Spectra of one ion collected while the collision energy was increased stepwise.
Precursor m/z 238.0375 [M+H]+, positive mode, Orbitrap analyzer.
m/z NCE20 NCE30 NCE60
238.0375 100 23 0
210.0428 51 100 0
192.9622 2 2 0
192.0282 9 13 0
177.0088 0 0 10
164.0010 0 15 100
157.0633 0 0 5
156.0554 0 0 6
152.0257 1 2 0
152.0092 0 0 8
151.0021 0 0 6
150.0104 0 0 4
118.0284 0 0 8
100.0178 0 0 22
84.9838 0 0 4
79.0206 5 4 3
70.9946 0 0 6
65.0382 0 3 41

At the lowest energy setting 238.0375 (C10H9ClN3O2+) is the base peak; at the highest, 164.0010 (C7H3ClN3+) is.
1. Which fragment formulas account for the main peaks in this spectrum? 210.0428 C9H9ClN3O+, 177.0088 C8H4ClN3+, 164.0010 C7H3ClN3+
2. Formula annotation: C10H8ClN3O2
3. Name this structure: 3-chloro-5-cyclopropylpyrazolo[1,5-a]pyrimidine-7-carboxylic acid
4. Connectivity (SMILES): O=C(O)c1cc(C2CC2)nc2c(Cl)cnn12
